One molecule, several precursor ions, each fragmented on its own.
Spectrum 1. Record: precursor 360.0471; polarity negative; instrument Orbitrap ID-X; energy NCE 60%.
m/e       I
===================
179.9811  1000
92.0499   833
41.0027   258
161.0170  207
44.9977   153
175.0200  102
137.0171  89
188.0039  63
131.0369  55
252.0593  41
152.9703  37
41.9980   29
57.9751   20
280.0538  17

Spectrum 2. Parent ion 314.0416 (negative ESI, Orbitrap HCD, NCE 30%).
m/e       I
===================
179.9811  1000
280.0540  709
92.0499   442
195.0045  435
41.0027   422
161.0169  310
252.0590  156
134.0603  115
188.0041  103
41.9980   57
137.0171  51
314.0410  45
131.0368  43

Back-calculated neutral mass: 315.0489 from 360.0471 as [M+HCOO]-, 315.0489 from 314.0416 as [M-H]-.
Molecular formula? C15H13N3OS2. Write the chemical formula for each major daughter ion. from the [M+HCOO]- precursor, 137.0171 C6H5N2S-, 92.0499 C6H6N-, 41.0027 C2HO-. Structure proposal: O=C(CSCc1ccc2nsnc2c1)Nc1ccccc1. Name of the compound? 2-[(2,1,3-benzothiadiazol-5-ylmethyl)sulfanyl]-N-phenylacetamide.
